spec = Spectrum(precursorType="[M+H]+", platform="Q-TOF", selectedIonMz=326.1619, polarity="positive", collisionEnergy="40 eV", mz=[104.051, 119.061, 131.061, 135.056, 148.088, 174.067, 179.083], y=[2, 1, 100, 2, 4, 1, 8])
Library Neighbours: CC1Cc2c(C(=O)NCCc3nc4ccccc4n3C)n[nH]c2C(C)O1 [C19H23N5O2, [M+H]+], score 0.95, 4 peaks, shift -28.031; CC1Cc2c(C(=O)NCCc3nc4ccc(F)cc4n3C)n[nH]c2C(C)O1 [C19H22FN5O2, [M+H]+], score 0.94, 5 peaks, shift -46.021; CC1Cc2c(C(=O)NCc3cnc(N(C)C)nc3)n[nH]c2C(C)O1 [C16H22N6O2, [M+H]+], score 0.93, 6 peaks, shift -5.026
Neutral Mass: 325.1539
Formula: C17H19N5O2
Precursor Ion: C17H20N5O2+
Fragments: 179.083 C9H11N2O2+, 148.088 C8H10N3+, 131.061 C8H7N2+
Smiles: CC1Cc2c(C(=O)NCc3ccc4[nH]cnc4c3)n[nH]c2C(C)O1
